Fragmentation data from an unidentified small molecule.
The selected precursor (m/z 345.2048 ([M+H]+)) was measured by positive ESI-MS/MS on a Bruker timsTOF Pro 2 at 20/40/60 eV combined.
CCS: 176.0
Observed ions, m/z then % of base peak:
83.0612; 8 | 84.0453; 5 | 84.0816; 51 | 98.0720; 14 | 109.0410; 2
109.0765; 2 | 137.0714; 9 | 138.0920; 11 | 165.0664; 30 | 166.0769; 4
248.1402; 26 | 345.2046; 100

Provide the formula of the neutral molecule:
C17H24N6O2
Structure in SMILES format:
C1CC1c1noc(CCC(=O)N2CCCC(n3nc(C)nc3C)C2)n1
